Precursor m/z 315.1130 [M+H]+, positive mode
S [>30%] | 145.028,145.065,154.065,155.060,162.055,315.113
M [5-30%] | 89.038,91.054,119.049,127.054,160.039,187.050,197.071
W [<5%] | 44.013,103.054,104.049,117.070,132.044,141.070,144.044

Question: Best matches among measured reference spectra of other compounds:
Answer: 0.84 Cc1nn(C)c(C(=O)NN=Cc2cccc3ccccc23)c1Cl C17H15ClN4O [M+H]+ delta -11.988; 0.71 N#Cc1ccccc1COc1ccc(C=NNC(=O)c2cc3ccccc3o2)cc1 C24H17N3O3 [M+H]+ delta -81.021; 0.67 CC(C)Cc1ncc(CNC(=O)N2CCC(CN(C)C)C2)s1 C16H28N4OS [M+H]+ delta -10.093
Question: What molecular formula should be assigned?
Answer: C20H14N2O2
Question: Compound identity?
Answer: N'-(1-naphthylmethylene)-1-benzofuran-2-carbohydrazide
Question: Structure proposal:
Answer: c1c(C(=O)NN=Cc2cccc3ccccc23)oc2ccccc12
Question: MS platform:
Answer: Orbitrap ID-X
Question: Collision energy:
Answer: NCE 20/30/60 merged
